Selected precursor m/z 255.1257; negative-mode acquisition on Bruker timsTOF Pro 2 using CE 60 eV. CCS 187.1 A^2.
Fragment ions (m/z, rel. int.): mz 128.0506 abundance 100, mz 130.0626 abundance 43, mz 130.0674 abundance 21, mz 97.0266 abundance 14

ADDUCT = [M-H]-
NEUTRAL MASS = 256.1324
FORMULA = C14H16N4O
PRECURSOR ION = C14H15N4O-
SMILES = O=c1nc(CN2CC3(CCC3)c3ccccc32)[nH][nH]1
